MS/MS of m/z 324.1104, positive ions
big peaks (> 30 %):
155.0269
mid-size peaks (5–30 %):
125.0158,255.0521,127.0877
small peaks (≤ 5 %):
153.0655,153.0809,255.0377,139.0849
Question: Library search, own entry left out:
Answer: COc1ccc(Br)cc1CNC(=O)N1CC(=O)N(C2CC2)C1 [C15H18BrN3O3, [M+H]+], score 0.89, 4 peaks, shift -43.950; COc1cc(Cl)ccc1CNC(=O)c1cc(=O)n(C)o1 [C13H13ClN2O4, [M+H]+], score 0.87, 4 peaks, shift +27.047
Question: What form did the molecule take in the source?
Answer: [M+H]+
Question: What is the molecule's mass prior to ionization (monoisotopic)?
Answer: 323.1037
Question: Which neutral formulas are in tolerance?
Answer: C10H19Cl2N7O (+1.0 ppm), C15H18ClN3O3 (-1.7 ppm), C10H18ClF4N3O2 (+2.3 ppm), C12H19ClFN3O4 (-5.2 ppm), C11H19F2N5S2 (-5.8 ppm); 54 CHNOPSFCl formulas within 10 ppm
Question: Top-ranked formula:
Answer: C15H18ClN3O3
Question: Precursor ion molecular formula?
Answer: C15H19ClN3O3+
Question: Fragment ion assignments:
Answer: 255.0521 C11H12ClN2O3+; 155.0269 C8H8ClO+; 153.0655 C7H9N2O2+; 127.0877 C6H11N2O+; 125.0158 C7H6Cl+
Question: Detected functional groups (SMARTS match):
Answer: lactam, methoxy, urea, benzene ring, aryl chloride
Question: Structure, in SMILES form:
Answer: COc1ccc(Cl)cc1CNC(=O)N1CC(=O)N(C2CC2)C1
Question: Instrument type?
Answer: Bruker timsTOF Pro 2
Question: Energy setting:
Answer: 20 eV
Question: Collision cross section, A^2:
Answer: 245.2
